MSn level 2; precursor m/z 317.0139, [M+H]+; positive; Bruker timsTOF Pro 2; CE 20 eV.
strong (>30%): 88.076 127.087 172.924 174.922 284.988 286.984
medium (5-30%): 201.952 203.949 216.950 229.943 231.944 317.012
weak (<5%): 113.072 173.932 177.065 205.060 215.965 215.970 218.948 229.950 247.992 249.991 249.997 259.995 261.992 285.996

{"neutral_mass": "316.0059", "formula": "C11H13BrN2O4", "smiles": "COCCN1CN(C(=O)c2ccc(Br)o2)CC1=O", "name": "1-(5-bromofuran-2-carbonyl)-3-(2-methoxyethyl)imidazolidin-4-one"}
